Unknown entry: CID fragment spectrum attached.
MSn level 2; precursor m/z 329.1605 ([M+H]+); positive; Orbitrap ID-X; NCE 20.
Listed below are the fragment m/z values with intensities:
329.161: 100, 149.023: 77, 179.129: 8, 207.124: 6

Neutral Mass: 328.1535
Precursor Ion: C17H21N4O3+
Fragments: 207.124 C10H15N4O+, 179.129 C9H15N4+, 149.023 C8H5O3+
Formula: C17H20N4O3
Rdbe: 10
Groups: amide, benzene ring, piperidine
Smiles: C1CN(C(=O)c2ccc3c(c2)OCO3)CCC1c1nncn1CC
Name: 1-(1,3-dioxaindane-5-carbonyl)-4-(4-ethyl-4H-1,2,4-triazol-3-yl)piperidine
